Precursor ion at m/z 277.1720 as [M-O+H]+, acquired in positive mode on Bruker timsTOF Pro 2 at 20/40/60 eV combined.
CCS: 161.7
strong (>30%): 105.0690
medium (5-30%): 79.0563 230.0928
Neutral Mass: 292.1587
Candidate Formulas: C13H22F2N2O3 (-0.7 ppm), C18H25ClO (+0.8 ppm), C9H21FN8S (+0.8 ppm), C16H21FN2O2 (+3.2 ppm), C19H20N2O (+7.1 ppm); 15 CHNOPSFCl formulas within 10 ppm
Formula: C16H21FN2O2
Fragments: 105.0690 C8H9+, 79.0563 C3H8FO+
Groups: alcohol; urea; benzene ring; pyrrolidine
Name: 3-fluoro-3-(hydroxymethyl)-N-[(1r,3r)-3-phenylcyclobutyl]pyrrolidine-1-carboxamide
Smiles: c1cccc(C2CC(NC(=O)N3CCC(F)(CO)C3)C2)c1
